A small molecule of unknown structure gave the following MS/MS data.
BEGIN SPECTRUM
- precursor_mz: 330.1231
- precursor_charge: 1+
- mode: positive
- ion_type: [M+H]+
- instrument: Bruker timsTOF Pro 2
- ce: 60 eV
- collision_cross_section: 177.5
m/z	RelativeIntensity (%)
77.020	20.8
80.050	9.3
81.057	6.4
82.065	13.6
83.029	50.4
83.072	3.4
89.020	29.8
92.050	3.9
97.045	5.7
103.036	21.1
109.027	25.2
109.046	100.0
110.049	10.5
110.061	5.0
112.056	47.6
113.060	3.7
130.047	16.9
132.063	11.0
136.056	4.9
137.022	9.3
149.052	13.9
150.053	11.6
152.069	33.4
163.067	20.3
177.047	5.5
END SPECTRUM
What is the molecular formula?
C15H15F4N3O
Putative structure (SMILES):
Cc1ccc(-c2noc(C3CN(C)CC3C(F)(F)F)n2)cc1F
